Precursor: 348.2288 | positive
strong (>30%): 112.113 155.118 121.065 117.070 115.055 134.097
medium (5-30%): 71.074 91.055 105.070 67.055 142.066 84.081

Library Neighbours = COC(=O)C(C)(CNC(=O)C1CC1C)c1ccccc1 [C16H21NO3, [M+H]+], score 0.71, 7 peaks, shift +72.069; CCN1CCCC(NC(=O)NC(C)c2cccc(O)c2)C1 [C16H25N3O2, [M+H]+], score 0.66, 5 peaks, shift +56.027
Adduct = [M+H]+
Neutral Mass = 347.2209
Formula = C19H29N3O3
Fragments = 155.118 C8H15N2O+, 134.097 C9H12N+, 121.065 C8H9O+, 117.070 C9H9+, 115.055 C9H7+, 112.113 C7H14N+, 105.070 C8H9+, 71.074 C4H9N+
Smiles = COC(=O)C(C)(CNC(=O)NC1CCC(N(C)C)C1)c1ccccc1
Name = methyl 3-({[(1R,3S)-3-(dimethylamino)cyclopentyl]carbamoyl}amino)-2-methyl-2-phenylpropanoate
Instrument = Bruker timsTOF Pro 2
Collision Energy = 60 eV
Ccs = 184.1
